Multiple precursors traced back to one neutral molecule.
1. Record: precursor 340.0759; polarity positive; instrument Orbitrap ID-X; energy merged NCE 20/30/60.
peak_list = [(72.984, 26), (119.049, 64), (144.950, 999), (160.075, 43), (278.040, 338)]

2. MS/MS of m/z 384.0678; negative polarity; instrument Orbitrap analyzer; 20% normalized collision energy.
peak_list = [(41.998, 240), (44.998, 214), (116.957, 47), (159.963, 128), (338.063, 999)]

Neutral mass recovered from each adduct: 339.0686 from 340.0759 as [M+H]+, 339.0696 from 384.0678 as [M+HCOO]-.
Elemental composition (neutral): C16H18ClNO3S
Fragmentation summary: from the [M+HCOO]- precursor, 338.063 C16H17ClNO3S-; 159.963 C5H3ClNOS-; 116.957 C4H2ClS-; 41.998 CNO-
Connectivity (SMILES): Cc1ccc(C(CNC(=O)c2ccc(Cl)s2)OCCO)cc1
